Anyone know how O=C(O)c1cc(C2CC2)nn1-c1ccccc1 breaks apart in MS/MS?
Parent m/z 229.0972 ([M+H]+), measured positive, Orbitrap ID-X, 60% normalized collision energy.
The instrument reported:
95.0489 | 999 / 116.0493 | 979 / 89.0383 | 860 / 168.0681 | 744 <C11H8N2+> / 155.0602 | 616 <C10H7N2+> / 229.0973 | 504 <C13H13N2O2+> / 128.0618 | 500 / 129.0697 | 486 / 53.0384 | 438 / 117.0571 | 409 / 143.0603 | 363 <C9H7N2+> / 143.0729 | 358
